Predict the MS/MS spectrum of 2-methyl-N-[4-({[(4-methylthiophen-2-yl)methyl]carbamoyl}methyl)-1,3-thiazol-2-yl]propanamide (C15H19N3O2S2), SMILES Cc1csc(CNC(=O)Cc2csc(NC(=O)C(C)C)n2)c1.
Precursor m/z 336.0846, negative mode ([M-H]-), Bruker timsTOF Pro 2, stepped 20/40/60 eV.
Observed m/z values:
5 to 30% at m/z 103.023; 113.018.
over 30% at m/z 111.056; 183.060; 336.085.
